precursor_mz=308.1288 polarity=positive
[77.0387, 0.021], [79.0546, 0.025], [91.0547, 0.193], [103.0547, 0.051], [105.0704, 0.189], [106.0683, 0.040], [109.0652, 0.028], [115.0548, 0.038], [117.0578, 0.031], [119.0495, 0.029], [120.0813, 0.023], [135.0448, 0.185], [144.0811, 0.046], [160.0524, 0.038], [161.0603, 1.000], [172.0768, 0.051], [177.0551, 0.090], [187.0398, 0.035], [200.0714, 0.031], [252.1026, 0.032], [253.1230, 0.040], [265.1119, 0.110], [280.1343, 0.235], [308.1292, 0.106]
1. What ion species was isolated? [M+H]+
2. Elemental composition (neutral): C19H17NO3
3. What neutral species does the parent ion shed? CO (carbon monoxide) to 280.1343
4. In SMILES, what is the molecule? CCc1ccc(NC(=O)c2cc(=O)c3cc(C)ccc3o2)cc1
5. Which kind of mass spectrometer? Bruker timsTOF Pro 2
6. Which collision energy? 40 eV
7. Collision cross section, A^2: 276.6
